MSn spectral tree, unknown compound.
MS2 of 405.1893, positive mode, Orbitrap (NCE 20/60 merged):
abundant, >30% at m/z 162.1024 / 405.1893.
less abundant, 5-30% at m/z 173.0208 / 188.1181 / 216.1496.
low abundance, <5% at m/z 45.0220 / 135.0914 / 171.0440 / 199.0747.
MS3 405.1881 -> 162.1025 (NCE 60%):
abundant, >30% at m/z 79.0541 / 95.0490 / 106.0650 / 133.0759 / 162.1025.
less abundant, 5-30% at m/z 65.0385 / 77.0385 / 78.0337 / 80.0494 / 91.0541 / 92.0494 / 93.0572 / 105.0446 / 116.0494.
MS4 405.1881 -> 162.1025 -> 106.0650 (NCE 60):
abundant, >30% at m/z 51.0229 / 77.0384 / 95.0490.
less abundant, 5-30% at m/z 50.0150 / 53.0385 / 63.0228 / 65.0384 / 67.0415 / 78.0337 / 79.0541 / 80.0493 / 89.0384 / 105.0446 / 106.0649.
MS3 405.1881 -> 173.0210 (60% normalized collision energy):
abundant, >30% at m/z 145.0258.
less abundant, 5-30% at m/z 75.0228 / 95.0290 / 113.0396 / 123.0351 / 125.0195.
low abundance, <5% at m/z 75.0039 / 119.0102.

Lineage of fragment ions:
C21H24F3N4O+ -(C12H12F3NO)-> C9H12N3+ -(C2H4N2)-> C7H8N+
C21H24F3N4O+ -(C13H20N4)-> C8H4F3O+
ADDUCT	[M+H]+
FORMULA	C21H23F3N4O
SMILES	O=C(NC1CCN(c2cc3c(nn2)CCCC3)CC1)c1cccc(C(F)(F)F)c1
